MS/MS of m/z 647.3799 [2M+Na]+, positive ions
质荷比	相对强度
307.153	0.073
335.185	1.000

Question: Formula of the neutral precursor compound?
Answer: C18H24N4O
Question: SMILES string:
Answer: CCn1cnnc1CNC(=O)C1(c2cc(C)cc(C)c2)CCC1
Question: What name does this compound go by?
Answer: 1-(3,5-dimethylphenyl)-N-[(4-ethyl-4H-1,2,4-triazol-3-yl)methyl]cyclobutane-1-carboxamide
Question: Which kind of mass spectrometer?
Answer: Bruker timsTOF Pro 2
Question: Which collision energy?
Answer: stepped 20/40/60 eV
Question: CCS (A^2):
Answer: 261.4
